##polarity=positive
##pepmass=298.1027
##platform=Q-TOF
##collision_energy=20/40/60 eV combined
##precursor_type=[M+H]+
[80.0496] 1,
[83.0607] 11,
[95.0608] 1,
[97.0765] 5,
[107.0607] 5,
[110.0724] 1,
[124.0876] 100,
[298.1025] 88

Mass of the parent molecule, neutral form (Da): 297.0947
What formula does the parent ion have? C13H17FN3O2S+
Can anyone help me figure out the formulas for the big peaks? 107.0607 C6H7N2+, 97.0765 C5H9N2+
Anyone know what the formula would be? C13H16FN3O2S
What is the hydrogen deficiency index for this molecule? 7
Which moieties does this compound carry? sulfonamide, benzene ring, pyrazole, aryl fluoride
Common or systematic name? 3-fluoro-4-methyl-N-(1,3,4-trimethyl-1H-pyrazol-5-yl)benzene-1-sulfonamide
Elucidated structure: Cc1ccc(S(=O)(=O)Nc2c(C)c(C)nn2C)cc1F
